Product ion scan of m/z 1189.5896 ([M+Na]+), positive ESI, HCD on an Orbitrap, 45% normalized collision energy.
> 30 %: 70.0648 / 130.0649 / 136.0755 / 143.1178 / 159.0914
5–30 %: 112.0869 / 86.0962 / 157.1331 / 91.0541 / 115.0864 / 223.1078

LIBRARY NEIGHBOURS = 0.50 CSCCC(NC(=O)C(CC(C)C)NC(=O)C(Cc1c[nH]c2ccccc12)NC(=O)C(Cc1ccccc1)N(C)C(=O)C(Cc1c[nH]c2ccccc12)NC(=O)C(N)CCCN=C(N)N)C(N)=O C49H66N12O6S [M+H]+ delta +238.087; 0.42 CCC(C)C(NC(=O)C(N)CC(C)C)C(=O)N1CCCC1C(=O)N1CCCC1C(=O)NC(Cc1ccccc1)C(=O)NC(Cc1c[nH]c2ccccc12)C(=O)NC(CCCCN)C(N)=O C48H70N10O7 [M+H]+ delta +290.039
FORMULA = C56H78N16O12
FRAGMENTS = 159.0914 C10H11N2+, 143.1178 C7H15N2O+, 136.0755 C8H10NO+, 130.0649 C9H8N+, 91.0541 C7H7+, 86.0962 C5H12N+, 70.0648 C4H8N+
RDBE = 26
GROUPS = amide; lactam; phenol; alcohol; guanidine; benzene ring; indole
SMILES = CCNC(=O)C1CCCN1C(=O)C(CCCN=C(N)N)NC(=O)C(CC(C)C)NC(=O)C(C)NC(=O)C(Cc1ccc(O)cc1)NC(=O)C(CO)NC(=O)C(Cc1c[nH]c2ccccc12)NC(=O)C(Cc1cnc[nH]1)NC(=O)C1CCC(=O)N1
NAME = Alarelin
